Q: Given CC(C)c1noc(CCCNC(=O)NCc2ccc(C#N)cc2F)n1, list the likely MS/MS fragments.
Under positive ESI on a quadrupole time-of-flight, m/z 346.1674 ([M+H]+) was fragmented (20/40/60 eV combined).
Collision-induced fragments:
# >30%
134.041 [C8H5FN+] 196.109 [C9H14N3O2+]
# 5-30%
69.034 [C4H5O+] 86.060 [C4H8NO+] 107.030 [C7H4F+] 111.056 112.040 151.068 [C8H8FN2+] 170.130 [C8H16N3O+] 346.167
CCS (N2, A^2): 186.7
